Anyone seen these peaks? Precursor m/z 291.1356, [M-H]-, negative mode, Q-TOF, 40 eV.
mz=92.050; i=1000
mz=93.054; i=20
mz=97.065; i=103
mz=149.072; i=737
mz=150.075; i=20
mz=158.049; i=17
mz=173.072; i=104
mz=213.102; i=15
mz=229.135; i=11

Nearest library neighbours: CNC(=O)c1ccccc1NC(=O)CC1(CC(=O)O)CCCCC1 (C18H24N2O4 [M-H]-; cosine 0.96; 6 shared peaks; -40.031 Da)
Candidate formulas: C15H20N2O4 (+1.9 ppm), C13H25O5P (-3.7 ppm), C13H25FN2S2 (-4.9 ppm), C15H21ClN4 (-8.9 ppm); 23 CHNOPSFCl formulas within 10 ppm
Identify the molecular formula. C15H20N2O4
Composition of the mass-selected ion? C15H19N2O4-
Interpreted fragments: 173.072 C10H9N2O-, 149.072 C8H9N2O-, 97.065 C6H9O-, 92.050 C6H6N-
Propose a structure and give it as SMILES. CNC(=O)c1ccccc1NC(=O)CC(C)(C)CC(=O)O
